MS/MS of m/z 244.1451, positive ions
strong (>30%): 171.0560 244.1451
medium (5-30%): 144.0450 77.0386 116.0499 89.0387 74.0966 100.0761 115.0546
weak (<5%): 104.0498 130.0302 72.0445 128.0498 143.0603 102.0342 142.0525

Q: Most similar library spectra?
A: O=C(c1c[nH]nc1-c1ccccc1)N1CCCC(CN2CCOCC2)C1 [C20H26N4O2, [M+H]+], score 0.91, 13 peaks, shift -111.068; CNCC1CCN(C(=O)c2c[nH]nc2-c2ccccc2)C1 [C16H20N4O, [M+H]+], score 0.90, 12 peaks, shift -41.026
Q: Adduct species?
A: [M+H]+
Q: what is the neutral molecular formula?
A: C14H17N3O
Q: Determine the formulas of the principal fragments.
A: 171.0560 C10H7N2O+, 100.0761 C5H10NO+, 77.0386 C6H5+, 74.0966 C4H12N+
Q: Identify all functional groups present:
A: amide, benzene ring, pyrazole
Q: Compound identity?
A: N,N-diethyl-3-phenyl-1H-pyrazole-4-carboxamide
Q: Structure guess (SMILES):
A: CCN(CC)C(=O)c1c[nH]nc1-c1ccccc1
Q: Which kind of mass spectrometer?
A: Bruker timsTOF Pro 2
Q: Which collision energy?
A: stepped 20/40/60 eV
Q: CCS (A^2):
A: 154.4
